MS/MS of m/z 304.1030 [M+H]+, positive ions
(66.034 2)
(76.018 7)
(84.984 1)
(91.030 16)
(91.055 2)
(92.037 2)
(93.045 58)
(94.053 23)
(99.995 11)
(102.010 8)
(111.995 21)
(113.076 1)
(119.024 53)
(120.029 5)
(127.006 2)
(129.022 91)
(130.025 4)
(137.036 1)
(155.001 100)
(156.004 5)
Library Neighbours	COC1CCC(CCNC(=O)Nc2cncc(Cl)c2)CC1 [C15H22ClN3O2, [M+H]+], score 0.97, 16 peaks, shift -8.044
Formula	C13H16ClF2N3O
Precursor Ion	C13H17ClF2N3O+
Smiles	CC1(NC(=O)Nc2cncc(Cl)c2)CCC(F)(F)CC1
Name	1-(5-chloropyridin-3-yl)-3-(4,4-difluoro-1-methylcyclohexyl)urea
Instrument	Bruker timsTOF Pro 2
Collision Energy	60 eV
Ccs	175.8
